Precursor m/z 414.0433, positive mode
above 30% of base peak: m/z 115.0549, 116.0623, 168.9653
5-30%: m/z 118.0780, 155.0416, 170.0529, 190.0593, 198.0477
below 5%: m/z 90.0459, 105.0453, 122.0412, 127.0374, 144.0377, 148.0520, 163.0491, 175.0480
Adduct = [M+H]+
Formula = C17H15BrF3N3O
Fragments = 198.0477 C8H6F2N3O+; 190.0593 C7H7F3N3+; 170.0529 C7H6F2N3+; 168.9653 C7H6Br+; 155.0416 C7H5F2N2+
Rdbe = 10
Groups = amide; benzene ring; pyrazole; trifluoromethyl; aryl bromide
Smiles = c1(C(F)(F)F)n[nH]c2c1CN(C(=O)C1(c3ccc(Br)cc3)CC1)CC2
Instrument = Bruker timsTOF Pro 2
Collision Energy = 60 eV
Ccs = 179.9
